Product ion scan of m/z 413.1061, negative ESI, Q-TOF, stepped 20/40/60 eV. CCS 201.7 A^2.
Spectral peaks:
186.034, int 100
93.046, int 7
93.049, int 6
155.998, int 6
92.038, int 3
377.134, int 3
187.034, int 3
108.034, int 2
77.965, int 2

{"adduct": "[M+Cl]-", "formula": "C17H22N4O4S", "smiles": "O=S(=O)(NC)c1ccc(NC(=O)NC(CCCO)c2ccccc2)nc1"}
